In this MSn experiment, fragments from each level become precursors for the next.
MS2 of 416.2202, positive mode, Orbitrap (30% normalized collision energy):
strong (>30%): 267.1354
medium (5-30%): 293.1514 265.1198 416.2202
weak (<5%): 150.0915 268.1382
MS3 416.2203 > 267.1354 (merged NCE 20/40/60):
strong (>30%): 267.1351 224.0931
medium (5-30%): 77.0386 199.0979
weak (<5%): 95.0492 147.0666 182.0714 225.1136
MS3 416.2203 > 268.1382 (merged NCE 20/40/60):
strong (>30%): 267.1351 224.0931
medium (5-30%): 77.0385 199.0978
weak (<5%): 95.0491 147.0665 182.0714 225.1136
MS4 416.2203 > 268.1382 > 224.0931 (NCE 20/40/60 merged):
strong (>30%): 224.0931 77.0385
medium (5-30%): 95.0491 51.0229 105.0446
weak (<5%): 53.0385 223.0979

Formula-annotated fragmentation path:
C23H26N7O+ -(C9H11NO)-> C14H15N6+
ADDUCT	[M+H]+
FORMULA	C23H25N7O
SMILES	COc1ccccc1N1CCN(c2nc(Nc3ccccc3)c3cnn(C)c3n2)CC1
NAME	6-[4-(2-methoxyphenyl)piperazin-1-yl]-1-methyl-N-phenyl-1H-pyrazolo[3,4-d]pyrimidin-4-amine
